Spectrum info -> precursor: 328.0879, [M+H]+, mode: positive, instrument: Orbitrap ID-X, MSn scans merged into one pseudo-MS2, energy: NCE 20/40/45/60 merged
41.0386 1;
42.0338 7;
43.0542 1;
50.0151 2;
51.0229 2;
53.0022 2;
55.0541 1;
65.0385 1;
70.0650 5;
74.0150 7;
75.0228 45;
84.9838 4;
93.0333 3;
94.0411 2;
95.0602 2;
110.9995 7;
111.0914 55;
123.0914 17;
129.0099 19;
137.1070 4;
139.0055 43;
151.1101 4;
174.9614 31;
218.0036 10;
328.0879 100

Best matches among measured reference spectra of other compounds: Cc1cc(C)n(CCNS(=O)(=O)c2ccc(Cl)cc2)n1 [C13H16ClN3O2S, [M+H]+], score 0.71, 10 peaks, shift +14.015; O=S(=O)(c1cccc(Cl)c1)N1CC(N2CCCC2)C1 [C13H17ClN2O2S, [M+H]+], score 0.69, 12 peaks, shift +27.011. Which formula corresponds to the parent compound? C14H18ClN3O2S. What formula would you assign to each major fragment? 218.0036 C8H9ClNO2S+, 174.9614 C6H4ClO2S+, 123.0914 C7H11N2+, 111.0914 C6H11N2+, 75.0228 C6H3+. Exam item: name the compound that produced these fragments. [(4-chlorophenyl)sulfonyl][2-(3,4,5-trimethylpyrazolyl)ethyl]amine. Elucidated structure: Cc1nn(CCNS(=O)(=O)c2ccc(Cl)cc2)c(C)c1C.
